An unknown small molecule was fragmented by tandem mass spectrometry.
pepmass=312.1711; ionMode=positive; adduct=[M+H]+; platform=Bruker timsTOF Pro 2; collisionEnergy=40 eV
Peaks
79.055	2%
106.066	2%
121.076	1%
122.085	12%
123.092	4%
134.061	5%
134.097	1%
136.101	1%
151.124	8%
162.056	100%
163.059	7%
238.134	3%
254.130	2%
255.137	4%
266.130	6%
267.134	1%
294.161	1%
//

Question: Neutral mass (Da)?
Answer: 311.1634
Question: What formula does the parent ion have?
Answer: C18H22N3O2+
Question: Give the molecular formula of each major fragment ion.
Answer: 162.056 C9H8NO2+, 151.124 C9H15N2+, 122.085 C7H10N2+
Question: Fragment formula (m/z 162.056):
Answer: C9H8NO2+
Question: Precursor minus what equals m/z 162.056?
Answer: C9H14N2
Question: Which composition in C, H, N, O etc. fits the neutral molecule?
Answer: C18H21N3O2
Question: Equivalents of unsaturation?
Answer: 10
Question: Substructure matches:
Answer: amide, aniline nitrogen, benzene ring, pyridine
Question: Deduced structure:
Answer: CCN(C)c1cccc(NC(=O)c2cc3c([nH]c2=O)CCC3)c1
Question: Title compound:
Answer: N-{3-[ethyl(methyl)amino]phenyl}-2-oxo-1H,2H,5H,6H,7H-cyclopenta[b]pyridine-3-carboxamide
